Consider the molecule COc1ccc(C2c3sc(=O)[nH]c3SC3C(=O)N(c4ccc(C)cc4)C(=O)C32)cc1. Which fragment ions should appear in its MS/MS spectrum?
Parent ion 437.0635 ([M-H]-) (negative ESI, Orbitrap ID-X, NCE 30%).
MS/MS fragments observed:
strong (>30%): 249.9982
medium (5-30%): 190.0317 270.0210
weak (<5%): 234.9750 175.0084 41.9980 [CNO-] 163.0210 232.0419
